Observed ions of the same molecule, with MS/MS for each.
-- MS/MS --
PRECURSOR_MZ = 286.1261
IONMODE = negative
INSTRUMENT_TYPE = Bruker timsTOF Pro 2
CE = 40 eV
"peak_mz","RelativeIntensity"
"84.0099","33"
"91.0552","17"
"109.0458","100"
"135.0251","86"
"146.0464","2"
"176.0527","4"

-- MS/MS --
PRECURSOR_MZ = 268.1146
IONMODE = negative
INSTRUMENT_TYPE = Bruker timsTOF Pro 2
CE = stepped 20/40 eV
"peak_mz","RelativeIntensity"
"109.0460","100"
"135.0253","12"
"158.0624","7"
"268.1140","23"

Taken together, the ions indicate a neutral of 287.1334 from 286.1261 as [M-H]-, 287.1324 from 268.1146 as [M-H-H2O]-.
1. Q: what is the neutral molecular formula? C17H18FNO2
2. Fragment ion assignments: from the [M-H-H2O]- precursor, 158.0624 C10H8NO-; 135.0253 C8H4FO-; 109.0460 C7H6F-
3. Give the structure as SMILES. C(=O)(Cc1ccc(F)cc1)NCC(O)Cc1ccccc1
